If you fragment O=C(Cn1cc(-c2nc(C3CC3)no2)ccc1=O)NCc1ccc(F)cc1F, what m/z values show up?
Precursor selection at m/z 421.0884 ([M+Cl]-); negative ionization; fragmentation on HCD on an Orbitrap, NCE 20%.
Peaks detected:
Product m/z: 385.111, 216.077, 202.062, 191.048, 157.012, 156.019
Intensity: 100, 33, 12, 20, 42, 13
